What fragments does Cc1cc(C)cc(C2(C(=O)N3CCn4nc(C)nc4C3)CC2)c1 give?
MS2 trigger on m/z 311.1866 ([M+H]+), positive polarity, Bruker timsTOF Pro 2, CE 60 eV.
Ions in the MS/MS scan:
- major [> 30 %]: 130.0784 [C10H10+],105.0706 [C8H9+],129.0706 [C10H9+],115.0552 [C9H7+],128.0630 [C10H8+]
- moderate [5–30 %]: 91.0551 [C7H7+],145.1017 [C11H13+],117.0707 [C9H9+]
